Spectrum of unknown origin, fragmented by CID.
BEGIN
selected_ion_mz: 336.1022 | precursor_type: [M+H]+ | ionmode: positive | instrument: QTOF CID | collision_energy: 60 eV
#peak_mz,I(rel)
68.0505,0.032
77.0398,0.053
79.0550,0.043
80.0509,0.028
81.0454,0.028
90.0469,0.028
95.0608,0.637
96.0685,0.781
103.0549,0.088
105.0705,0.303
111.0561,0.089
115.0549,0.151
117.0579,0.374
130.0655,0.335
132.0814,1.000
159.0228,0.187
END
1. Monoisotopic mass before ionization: 335.0940
2. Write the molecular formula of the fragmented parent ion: C15H18N3O4S+
3. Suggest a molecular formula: C15H17N3O4S
4. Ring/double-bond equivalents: 9
5. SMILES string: Cc1c(S(=O)(=O)N2CCc3ccccc3C2C(=O)O)cnn1C
